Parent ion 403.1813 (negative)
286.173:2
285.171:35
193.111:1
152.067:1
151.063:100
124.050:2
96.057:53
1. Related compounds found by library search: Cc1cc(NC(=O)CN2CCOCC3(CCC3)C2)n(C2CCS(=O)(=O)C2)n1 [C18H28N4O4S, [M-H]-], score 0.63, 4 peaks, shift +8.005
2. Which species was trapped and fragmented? [M-H]-
3. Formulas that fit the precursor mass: C20H28N4O3S (+0.9 ppm), C20H25FN4O4 (+6.4 ppm), C15H26ClFN8O2 (+8.5 ppm); 113 CHNOPSFCl formulas within 10 ppm
4. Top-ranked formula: C20H28N4O3S
5. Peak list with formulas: 285.171 C16H21N4O-, 151.063 C6H7N4O-, 96.057 C4H6N3-
6. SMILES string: C(NC(C)(C)c1cccc(C)c1)C(=O)Nc1cc(C)nn1C1CCS(=O)(=O)C1
7. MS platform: Bruker timsTOF Pro 2
8. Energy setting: 40 eV
9. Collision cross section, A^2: 208.3
